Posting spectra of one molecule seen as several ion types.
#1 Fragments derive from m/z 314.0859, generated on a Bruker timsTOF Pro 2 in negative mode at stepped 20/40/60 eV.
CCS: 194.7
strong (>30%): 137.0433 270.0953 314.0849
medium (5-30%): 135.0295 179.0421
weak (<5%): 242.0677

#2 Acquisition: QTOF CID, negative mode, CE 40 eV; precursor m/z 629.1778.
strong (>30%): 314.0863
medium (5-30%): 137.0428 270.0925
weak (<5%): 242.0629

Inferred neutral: 315.0932 from 314.0859 as [M-H]-; 315.0925 from 629.1778 as [2M-H]-
1. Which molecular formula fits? C17H17NO3S
2. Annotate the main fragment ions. from the [2M-H]- precursor, 314.0863 C17H16NO3S-; 137.0428 C8H9S-
3. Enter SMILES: Cc1ccsc1C1CC1C(=O)NCc1cccc(C(=O)O)c1
